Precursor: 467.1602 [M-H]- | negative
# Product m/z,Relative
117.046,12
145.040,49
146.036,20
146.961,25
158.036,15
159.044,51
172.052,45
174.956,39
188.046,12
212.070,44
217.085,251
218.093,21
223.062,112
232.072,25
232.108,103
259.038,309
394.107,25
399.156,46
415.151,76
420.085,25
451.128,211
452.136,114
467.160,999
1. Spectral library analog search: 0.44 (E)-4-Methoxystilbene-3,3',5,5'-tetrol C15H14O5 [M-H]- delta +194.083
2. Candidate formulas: C15H35Cl2FN6OS2 (0.0 ppm), C23H25ClN6O3 (-0.4 ppm), C13H31ClF2N8O2S2 (+1.4 ppm); 157 CHNOPSFCl formulas within 5 ppm
3. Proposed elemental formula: C23H25ClN6O3
4. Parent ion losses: CH3 (a methyl radical) to 452.136
5. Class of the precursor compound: Morpholines
6. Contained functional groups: amide; methoxy; aniline nitrogen; benzene ring; morpholine; pyrimidine; aryl chloride
7. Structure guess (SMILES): CNC(=O)c1ccccc1Nc1nc(Nc2ccc(N3CCOCC3)cc2OC)ncc1Cl
8. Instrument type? Orbitrap ID-X, MSn scans merged into one pseudo-MS2
9. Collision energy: stepped or merged NCE 20/40/45/60
